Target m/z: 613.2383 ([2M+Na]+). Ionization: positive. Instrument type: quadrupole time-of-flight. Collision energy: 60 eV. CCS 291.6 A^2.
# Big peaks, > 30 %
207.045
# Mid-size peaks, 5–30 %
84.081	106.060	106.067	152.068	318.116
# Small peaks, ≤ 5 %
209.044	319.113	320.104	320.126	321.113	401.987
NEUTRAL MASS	295.1242
FORMULA	C15H21NO3S
DIAGNOSTIC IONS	84.081 = tetrahydropyridinium (piperidine type)
NAME	(2R)-1-[4-(5-methylthiophen-2-yl)butanoyl]piperidine-2-carboxylic acid
SMILES	Cc1ccc(CCCC(=O)N2CCCCC2C(=O)O)s1
